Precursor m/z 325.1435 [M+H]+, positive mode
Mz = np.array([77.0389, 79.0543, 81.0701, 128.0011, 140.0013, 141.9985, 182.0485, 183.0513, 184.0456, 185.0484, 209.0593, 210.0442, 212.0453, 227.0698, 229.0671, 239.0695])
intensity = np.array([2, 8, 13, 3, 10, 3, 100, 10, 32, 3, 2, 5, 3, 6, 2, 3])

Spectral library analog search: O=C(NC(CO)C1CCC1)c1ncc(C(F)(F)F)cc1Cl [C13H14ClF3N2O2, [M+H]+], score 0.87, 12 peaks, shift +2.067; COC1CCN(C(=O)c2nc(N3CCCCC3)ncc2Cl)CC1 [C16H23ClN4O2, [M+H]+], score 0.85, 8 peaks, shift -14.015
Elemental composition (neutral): C15H21ClN4O2
What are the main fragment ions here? 227.0698 C9H12ClN4O+; 182.0485 C8H9ClN3+; 140.0013 C5H3ClN3+; 81.0701 C6H9+; 79.0543 C6H7+
Present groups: amide, pyrrolidine, pyrimidine, aryl chloride
Proposed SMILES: O=C(NCCC1CCCO1)c1nc(N2CCCC2)ncc1Cl
Which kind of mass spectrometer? Bruker timsTOF Pro 2
Collision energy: 40 eV
CCS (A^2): 175.1
